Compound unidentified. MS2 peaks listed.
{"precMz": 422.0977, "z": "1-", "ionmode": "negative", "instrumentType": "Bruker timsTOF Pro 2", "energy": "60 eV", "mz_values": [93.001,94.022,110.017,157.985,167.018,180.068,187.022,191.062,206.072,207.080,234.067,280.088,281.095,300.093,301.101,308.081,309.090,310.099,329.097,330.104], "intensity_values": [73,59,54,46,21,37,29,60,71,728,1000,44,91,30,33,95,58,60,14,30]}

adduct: [M-H]-
neutral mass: 423.1053
formula: C22H18FN3O3S
rdbe: 15
smiles: CCS(=O)(=O)c1ccc(F)c(C(=O)Nc2ccc(-c3nc4ccccc4[nH]3)cc2)c1
